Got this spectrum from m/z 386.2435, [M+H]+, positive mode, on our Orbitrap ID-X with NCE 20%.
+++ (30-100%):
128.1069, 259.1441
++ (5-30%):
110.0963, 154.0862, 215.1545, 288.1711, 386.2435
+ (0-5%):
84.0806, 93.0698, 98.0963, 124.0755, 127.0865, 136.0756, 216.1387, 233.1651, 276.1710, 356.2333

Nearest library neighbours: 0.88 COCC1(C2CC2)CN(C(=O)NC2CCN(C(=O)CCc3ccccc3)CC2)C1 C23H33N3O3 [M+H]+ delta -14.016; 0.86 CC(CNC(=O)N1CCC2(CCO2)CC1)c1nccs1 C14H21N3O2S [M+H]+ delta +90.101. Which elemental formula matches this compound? C22H31N3O3. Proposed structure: C(=O)(CCc1ccccc1)N1CCC(NC(=O)N2CCC3(CCO3)CC2)CC1.
